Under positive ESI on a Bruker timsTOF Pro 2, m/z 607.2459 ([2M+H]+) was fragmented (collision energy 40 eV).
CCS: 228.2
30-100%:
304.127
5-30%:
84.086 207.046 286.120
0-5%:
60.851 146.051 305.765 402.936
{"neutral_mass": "303.1195", "formula": "C13H16F3N3O2", "name": "1-{1-[3-(2,2,2-trifluoroethoxy)pyridine-2-carbonyl]pyrrolidin-3-yl}methanamine", "smiles": "NCC1CCN(C(=O)c2ncccc2OCC(F)(F)F)C1"}
